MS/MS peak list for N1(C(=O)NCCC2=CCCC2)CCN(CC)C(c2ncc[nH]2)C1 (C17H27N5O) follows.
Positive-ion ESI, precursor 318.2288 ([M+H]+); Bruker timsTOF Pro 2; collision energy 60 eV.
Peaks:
(83.0606,51%) (C4H7N2+),(84.0685,75%) (C4H8N2+),(84.0811,95%) (C5H10N+),(96.0691,18%) (C5H8N2+),(97.0762,17%) (C5H9N2+),(111.0560,30%) (C5H7N2O+),(111.0924,100%) (C6H11N2+),(113.1079,61%) (C6H13N2+)
